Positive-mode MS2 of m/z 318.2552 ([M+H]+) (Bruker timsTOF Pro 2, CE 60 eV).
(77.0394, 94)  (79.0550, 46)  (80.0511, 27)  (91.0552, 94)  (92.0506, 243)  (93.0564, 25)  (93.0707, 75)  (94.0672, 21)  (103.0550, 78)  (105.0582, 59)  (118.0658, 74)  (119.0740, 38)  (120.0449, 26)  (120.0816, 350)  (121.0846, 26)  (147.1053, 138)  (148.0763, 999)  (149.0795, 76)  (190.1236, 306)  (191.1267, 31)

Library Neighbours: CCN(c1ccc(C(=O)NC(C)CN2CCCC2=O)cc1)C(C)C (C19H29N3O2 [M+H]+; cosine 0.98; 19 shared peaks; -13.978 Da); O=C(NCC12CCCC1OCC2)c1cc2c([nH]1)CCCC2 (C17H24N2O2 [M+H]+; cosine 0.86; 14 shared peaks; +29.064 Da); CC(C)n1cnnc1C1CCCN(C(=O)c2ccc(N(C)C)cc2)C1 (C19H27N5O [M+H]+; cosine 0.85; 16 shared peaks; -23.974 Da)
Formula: C19H31N3O
Fragments: 190.1236 C12H16NO+; 148.0763 C9H10NO+; 147.1053 C10H13N+; 120.0816 C8H10N+; 92.0506 C6H6N+
Diagnostic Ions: 77.0394 = phenyl
Smiles: CC(C)N(CC)c1ccc(C(=O)NC2(CN(C)C)CCC2)cc1
